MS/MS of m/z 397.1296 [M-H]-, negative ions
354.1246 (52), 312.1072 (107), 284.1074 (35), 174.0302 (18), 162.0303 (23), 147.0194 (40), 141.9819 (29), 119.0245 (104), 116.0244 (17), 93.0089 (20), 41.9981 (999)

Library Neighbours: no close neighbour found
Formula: C23H18N4O3
Diagnostic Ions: 41.9981 = cyanate
Smiles: O=C(c1cnc2[nH]c(=O)[nH]c(=O)c2c1)N1Cc2ccccc2C(c2ccccc2)C1
Instrument: Orbitrap ID-X
Collision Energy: NCE 60%
